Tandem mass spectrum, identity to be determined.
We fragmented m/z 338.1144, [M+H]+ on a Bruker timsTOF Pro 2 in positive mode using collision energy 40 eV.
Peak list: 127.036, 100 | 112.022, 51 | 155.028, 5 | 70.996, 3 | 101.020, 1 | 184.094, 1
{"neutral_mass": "337.1060", "formula": "C16H17F2N3OS", "smiles": "Cc1nc(CNC(=O)N(Cc2ccc(F)cc2F)C2CC2)cs1"}
